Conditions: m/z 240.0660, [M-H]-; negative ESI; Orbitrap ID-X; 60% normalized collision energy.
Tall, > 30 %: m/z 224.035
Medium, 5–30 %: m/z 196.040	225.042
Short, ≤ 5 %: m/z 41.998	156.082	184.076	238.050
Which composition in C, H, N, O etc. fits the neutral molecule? C14H11NO3. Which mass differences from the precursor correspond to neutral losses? CH3 (a methyl radical) to 225.042. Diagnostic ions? 41.998 = cyanate. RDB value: 10. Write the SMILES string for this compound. C1(=O)NC2=C(C(=O)C(=O)c3ccccc32)C1(C)C.
